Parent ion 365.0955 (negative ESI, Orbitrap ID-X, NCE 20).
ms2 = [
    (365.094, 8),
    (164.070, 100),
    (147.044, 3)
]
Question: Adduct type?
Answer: [M-H]-
Question: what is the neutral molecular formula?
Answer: C20H18N2O3S
Question: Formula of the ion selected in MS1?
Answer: C20H17N2O3S-
Question: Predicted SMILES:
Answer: O=C(Cc1csc(-c2ccccc2)n1)NC(Cc1ccccc1)C(=O)O
